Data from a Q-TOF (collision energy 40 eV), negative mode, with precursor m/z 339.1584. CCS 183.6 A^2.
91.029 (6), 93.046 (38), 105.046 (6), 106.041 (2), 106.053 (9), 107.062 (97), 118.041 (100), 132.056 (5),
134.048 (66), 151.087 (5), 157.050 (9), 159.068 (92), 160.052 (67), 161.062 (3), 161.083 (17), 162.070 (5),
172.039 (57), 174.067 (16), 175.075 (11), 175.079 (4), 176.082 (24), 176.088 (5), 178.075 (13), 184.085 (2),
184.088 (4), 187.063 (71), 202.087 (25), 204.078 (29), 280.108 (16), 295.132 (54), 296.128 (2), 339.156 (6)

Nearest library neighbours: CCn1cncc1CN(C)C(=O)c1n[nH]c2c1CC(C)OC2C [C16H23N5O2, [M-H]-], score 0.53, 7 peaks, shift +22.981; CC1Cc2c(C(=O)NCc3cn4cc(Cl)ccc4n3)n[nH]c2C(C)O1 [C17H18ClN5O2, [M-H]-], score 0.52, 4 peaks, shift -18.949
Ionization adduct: [M-H]-
Neutral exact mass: 340.1648
Candidate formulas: C17H20N6O2 (+2.7 ppm), C21H24O4 (-5.2 ppm), C19H29ClOS (+8.6 ppm); 49 CHNOPSFCl formulas within 10 ppm
Which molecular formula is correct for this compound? C17H20N6O2
Formula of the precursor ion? C17H19N6O2-
Which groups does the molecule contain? amide; pyridine; pyrazole
Q: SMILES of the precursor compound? CC1Cc2c(C(=O)N(C)Cc3nnc4ccccn34)n[nH]c2C(C)O1
